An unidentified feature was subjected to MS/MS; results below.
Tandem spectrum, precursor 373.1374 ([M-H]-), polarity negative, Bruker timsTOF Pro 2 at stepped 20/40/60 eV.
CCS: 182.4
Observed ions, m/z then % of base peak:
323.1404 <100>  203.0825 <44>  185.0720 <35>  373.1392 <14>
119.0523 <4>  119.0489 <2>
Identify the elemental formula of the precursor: C20H19F2N2O3-. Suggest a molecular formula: C20H20F2N2O3. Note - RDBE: 11. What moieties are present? amide; lactam; benzene ring. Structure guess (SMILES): CC(NC(=O)c1ccccc1N1CCCC1=O)c1ccccc1OC(F)F. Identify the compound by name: N-{1-[2-(difluoromethoxy)phenyl]ethyl}-2-(2-oxopyrrolidin-1-yl)benzamide.
